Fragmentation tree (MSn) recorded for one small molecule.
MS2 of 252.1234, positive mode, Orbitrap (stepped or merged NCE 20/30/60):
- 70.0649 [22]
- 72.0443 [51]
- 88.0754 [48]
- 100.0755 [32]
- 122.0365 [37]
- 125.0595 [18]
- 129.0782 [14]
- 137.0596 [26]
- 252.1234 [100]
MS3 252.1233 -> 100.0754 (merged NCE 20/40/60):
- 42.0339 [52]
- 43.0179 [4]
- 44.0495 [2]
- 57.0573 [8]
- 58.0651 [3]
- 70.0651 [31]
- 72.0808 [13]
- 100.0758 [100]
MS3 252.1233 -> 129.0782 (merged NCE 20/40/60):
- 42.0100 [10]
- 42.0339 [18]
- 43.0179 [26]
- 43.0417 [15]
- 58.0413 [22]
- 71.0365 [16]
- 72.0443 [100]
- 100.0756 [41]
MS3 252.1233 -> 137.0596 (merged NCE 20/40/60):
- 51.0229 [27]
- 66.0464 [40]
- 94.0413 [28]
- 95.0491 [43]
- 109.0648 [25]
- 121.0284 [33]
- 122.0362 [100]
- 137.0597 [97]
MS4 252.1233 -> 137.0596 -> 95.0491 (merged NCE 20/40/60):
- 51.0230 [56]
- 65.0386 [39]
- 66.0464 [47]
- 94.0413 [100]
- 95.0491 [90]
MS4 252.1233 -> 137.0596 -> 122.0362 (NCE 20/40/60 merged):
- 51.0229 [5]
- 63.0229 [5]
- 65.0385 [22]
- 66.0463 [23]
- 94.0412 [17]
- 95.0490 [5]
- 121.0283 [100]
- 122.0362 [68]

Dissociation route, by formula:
C13H18NO4+ -(C8H8O3)-> C5H10NO+
C13H18NO4+ -(C7H7O2)-> C6H11NO2+
C13H18NO4+ -(C5H9NO2)-> C8H9O2+ -(C2H2O)-> C6H7O+
C13H18NO4+ -(C5H9NO2)-> C8H9O2+ -(CH3)-> C7H6O2+
Adduct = [M+H]+
Formula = C13H17NO4
Smiles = COc1ccccc1OCC(=O)N1CC(C)(O)C1
